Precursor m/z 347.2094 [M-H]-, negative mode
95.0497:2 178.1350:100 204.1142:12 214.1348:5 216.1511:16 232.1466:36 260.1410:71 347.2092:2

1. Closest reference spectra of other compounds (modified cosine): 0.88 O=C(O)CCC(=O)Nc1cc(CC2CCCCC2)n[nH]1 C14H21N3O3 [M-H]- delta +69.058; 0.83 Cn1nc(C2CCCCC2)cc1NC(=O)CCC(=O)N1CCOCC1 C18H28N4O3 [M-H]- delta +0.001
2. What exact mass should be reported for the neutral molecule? 348.2161
3. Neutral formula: C18H28N4O3
4. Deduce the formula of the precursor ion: C18H27N4O3-
5. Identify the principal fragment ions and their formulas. 260.1410 C14H18N3O2-; 232.1466 C13H18N3O-; 178.1350 C10H16N3-
6. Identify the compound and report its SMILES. O=C(CCC(=O)N1CCOCC1)Nc1cc(CC2CCCCC2)n[nH]1
7. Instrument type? Bruker timsTOF Pro 2
8. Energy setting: 40 eV
9. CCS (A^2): 192.4
